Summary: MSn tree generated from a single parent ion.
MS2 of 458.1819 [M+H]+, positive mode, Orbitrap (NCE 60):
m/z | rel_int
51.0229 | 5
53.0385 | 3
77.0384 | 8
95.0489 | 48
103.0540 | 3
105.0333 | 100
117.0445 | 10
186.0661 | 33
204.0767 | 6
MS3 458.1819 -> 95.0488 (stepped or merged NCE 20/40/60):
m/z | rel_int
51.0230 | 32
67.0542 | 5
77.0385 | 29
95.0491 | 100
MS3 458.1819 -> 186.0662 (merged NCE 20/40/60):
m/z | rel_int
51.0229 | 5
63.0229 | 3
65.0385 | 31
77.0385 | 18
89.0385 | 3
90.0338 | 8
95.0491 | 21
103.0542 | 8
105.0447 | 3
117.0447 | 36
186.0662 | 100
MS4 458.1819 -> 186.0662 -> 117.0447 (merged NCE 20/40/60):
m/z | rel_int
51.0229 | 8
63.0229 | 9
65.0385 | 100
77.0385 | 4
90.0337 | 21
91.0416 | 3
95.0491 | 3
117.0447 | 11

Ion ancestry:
C25H24N5O4+ -(C15H16N2O3)-> C10H8N3O+ -(C3H3NO)-> C7H5N2+
Question: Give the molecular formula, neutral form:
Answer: C25H23N5O4
Question: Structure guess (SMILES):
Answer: O(C)c1cc(NC(=O)c2nn(-c3ccccc3)nc2C)c(OC)cc1NC(=O)c1ccccc1
